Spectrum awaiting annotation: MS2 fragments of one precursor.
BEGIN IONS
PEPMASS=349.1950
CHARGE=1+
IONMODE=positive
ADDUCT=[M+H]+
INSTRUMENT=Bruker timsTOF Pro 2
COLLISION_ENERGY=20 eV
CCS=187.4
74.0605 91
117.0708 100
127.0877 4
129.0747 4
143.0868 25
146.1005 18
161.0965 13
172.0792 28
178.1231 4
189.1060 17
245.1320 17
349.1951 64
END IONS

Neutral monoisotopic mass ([M+H]+): 349.1950 - 1.0073 = 348.1877 Da
Accurate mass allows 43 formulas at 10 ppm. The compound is C19H28N2O2S (+1.6 ppm, 7 rings plus double bonds).
Sub-formulas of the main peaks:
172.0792 C8H14NOS+, loss of C11H15NO
146.1005 C7H16NS+, loss of C12H13NO2
143.0868 C11H11+, loss of C8H18N2O2S
117.0708 C9H9+, loss of C10H20N2O2S
74.0605 C3H8NO+, loss of C16H21NOS
Substructure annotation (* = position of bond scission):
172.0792 *C(=O)NC1CCC(SCC)C1
146.1005 *NC1CCC(SCC)C1
Hit: 3-[3-(ethylsulfanyl)cyclopentyl]-1-(2-phenyloxan-4-yl)urea, C19H28N2O2S, CCSC1CCC(NC(=O)NC2CCOC(c3ccccc3)C2)C1
